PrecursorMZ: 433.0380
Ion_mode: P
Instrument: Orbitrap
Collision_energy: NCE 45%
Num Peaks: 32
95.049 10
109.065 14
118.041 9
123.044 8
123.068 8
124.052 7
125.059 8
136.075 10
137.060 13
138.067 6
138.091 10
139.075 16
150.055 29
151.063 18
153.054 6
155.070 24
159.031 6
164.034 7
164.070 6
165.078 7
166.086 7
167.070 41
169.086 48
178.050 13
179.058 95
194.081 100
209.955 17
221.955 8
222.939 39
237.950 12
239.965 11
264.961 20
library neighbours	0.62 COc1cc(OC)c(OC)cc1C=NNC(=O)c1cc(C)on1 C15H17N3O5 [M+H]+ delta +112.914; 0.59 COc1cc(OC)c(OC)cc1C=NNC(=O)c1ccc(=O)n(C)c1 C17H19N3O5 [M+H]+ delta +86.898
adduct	[M+H]+
neutral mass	432.0321
formula	C19H17BrN2O5
fragments	264.961 C10H6BrN2O2+, 222.939 C9H4BrO2+, 194.081 C10H12NO3+, 179.058 C9H9NO3+, 169.086 C9H13O3+, 167.070 C9H11O3+, 155.070 C8H11O3+, 150.055 C8H8NO2+
smiles	COc1cc(OC)c(C=NNC(=O)c2cc3cc(Br)ccc3o2)c(OC)c1
